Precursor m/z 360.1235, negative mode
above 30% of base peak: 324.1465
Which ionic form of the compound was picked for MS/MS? [M+Cl]-
Which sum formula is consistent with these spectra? C17H19N5O2
What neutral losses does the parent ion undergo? ClH (hydrogen chloride) to 324.1465
Structure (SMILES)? CCOc1cccc(CNc2nn[nH]n2)c1OCc1ccccc1
MS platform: Orbitrap ID-X
CE: 15% (normalized)
